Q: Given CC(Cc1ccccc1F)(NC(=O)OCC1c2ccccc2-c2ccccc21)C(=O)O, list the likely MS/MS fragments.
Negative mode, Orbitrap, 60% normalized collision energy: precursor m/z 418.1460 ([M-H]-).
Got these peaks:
ions = [
    (41.9982, 135, "CNO-"),
    (86.0244, 93, "C3H4NO2-"),
    (109.0456, 1000, "C7H6F-"),
    (113.0115, 26, "C4H3NO3-"),
    (117.0342, 42, "C8H5O-"),
    (130.0658, 87, "C9H8N-"),
    (131.0499, 69, "C9H7O-"),
    (132.0813, 34, "C9H10N-"),
    (133.0655, 113, "C9H9O-"),
    (158.0607, 134, "C10H8NO-"),
    (159.0447, 355, "C10H7O2-"),
    (176.0713, 246, "C10H10NO2-")
]
